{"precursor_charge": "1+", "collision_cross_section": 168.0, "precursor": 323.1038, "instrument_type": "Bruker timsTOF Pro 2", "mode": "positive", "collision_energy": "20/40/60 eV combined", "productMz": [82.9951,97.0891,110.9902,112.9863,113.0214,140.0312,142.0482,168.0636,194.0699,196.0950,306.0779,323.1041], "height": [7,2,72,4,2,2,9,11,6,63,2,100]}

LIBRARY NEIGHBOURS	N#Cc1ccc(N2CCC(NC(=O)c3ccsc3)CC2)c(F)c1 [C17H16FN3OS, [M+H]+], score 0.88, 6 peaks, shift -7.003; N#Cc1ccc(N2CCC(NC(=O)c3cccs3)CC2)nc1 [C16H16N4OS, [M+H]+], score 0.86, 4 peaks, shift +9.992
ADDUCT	[M+H]+
CANDIDATE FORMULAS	C11H11F5N6 (0.0 ppm), C13H17F3N2O2S (+0.7 ppm), C8H20F2N4O3S2 (+6.3 ppm); 71 CHNOPSFCl formulas within 10 ppm
FORMULA	C13H17F3N2O2S
FRAGMENTS	196.0950 C8H13F3NO+, 168.0636 C6H9F3NO+, 142.0482 C4H7F3NO+, 110.9902 C5H3OS+, 82.9951 C4H3S+
SMILES	O=C(NC1CCN(CC(O)C(F)(F)F)CC1)c1ccsc1
